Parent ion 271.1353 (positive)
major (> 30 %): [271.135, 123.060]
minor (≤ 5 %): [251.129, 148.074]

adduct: [M+H]+
neutral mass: 270.1281
formula: C15H15FN4
precursor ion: C15H16FN4+
fragments: 123.060 C8H8F+
name: N-[(2-fluoro-5-methylphenyl)methyl]-3-methyl-1H-pyrazolo[3,4-b]pyridin-5-amine
smiles: Cc1ccc(F)c(CNc2cnc3n[nH]c(C)c3c2)c1
instrument: Orbitrap ID-X
collision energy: NCE 20
